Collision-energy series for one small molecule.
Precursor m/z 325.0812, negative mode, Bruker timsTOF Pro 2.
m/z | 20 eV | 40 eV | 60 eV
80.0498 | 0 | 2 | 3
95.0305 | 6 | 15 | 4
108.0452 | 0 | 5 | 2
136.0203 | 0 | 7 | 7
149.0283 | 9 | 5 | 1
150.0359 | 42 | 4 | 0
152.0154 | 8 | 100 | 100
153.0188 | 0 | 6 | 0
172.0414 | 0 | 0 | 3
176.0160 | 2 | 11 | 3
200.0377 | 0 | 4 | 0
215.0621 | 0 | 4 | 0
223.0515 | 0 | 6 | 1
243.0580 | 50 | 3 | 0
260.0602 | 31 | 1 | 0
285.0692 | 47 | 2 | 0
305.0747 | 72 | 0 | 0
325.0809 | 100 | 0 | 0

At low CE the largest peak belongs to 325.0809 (C15H12F3N2O3-); by high CE, 152.0154 (C7H3FNO2-) is largest.
{"adduct": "[M-H]-", "formula": "C15H13F3N2O3", "smiles": "Cn1ccc(C(=O)Nc2ccc(F)cc2OCC(F)F)cc1=O"}
